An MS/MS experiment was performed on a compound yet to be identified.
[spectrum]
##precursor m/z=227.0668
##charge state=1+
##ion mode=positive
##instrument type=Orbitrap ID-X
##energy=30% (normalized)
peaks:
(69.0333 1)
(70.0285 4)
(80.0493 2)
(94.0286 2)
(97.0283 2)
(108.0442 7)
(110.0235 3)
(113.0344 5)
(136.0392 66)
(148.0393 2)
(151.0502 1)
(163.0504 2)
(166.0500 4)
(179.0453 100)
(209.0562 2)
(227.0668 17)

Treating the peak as [M+H]+ leaves a neutral of 227.0668 - 1.0073 = 226.0595 Da.
Mass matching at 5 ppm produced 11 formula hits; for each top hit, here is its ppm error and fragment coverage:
C8H16FO2PS +1.1 ppm, 52%
C9H10N2O5 +2.4 ppm, 100%
C7H12F2N2O2S +3.4 ppm, 59%
The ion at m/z 163.0504 discriminates the candidates: C9H10N2O5 gives C8H7N2O2+, while C7H12F2N2O2S offers no subformula.
Since C9H10N2O5 explains more fragment intensity than any rival, it was chosen (+2.4 ppm, RDBE 6).
Taking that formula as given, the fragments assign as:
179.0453 C8H7N2O3+, loss of CH4O2
166.0500 C8H8NO3+, loss of CH3NO2
136.0392 C7H6NO2+, loss of C2H5NO3
113.0344 C4H5N2O2+, loss of C5H6O3
Substructure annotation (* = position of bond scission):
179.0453 *C1OC2C(Oc3nc(=O)ccn32)C1*
113.0344 *Oc1nc(=O)ccn1*
Class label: Pyrimidines and pyrimidine derivatives
Confirmed: O=c1ccn2c(n1)OC1C(O)C(CO)OC12 (C9H10N2O5).
